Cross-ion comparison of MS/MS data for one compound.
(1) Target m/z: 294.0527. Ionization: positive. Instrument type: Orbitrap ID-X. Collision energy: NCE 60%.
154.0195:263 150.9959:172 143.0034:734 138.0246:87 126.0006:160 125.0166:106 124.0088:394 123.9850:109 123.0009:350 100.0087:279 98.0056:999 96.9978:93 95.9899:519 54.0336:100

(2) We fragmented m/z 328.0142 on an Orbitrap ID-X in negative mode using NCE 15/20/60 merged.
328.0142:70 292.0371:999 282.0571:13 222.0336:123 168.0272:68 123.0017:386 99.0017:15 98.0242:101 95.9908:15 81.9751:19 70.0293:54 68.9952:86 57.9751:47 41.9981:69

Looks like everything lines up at 293.0454 from 294.0527 as [M+H]+; 293.0448 from 328.0142 as [M+Cl]- neutral.
formula: C10H10F3N3O2S
fragments: from the [M+H]+ precursor, 150.9959 C6H3N2OS+; 125.0166 C5H5N2S+; 124.0088 C5H4N2S+; 123.0009 C5H3N2S+; 54.0336 C3H4N+
smiles: n1cc2scc(C(=O)NCC(C)(O)C(F)(F)F)n2c1
name: N-(3,3,3-trifluoro-2-hydroxy-2-methylpropyl)imidazo[4,3-b][1,3]thiazole-3-carboxamide
